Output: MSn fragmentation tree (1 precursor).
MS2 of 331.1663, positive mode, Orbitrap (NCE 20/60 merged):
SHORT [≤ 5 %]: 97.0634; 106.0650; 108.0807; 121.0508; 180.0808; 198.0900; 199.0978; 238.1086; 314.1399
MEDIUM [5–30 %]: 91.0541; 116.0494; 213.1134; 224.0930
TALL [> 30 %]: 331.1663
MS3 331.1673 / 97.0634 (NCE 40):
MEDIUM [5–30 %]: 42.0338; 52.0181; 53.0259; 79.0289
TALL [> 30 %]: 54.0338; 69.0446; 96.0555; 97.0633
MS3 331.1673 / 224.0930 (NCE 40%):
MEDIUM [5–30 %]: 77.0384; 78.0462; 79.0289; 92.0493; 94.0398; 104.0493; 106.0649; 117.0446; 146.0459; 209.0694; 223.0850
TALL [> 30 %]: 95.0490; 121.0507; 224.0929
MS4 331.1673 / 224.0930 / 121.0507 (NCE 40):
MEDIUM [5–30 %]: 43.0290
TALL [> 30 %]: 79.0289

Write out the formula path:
C19H19N6+, minus C7H9N gives C12H10N5+
1. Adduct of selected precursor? [M+H]+
2. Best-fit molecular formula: C19H18N6
3. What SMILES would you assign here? Cc1ccccc1Nc1nc(Nc2ccccc2)nc2c1cnn2C
